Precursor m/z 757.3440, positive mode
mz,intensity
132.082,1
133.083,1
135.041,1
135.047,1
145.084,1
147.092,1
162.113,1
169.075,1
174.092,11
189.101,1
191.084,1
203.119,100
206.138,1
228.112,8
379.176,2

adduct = [2M+H]+
neutral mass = 378.1692
formula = C21H22N4O3
precursor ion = C42H45N8O6+
rdbe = 13
smiles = COc1ccc(-c2nc(CN3CCc4c(cccc4NC(C)=O)C3)no2)cc1
instrument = Bruker timsTOF Pro 2
collision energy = 60 eV
ccs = 268.5
